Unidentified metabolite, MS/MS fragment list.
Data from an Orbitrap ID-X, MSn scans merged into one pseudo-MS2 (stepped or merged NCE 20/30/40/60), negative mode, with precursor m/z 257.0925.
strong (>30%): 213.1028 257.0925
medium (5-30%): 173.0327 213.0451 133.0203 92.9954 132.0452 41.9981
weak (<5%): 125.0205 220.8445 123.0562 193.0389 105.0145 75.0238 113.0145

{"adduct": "[M-H]-", "neutral_mass": "258.1004", "fragments": "213.1028 C13H13N2O-; 132.0452 C8H6NO-; 41.9981 CNO-", "diagnostic_ions": "41.9981 = cyanate", "formula": "C14H14N2O3", "rdbe": "9", "groups": "carboxylic acid, amide, benzene ring", "smiles": "c1cc(NC(=O)c2cccn2C)cc(C)c1C(=O)O"}
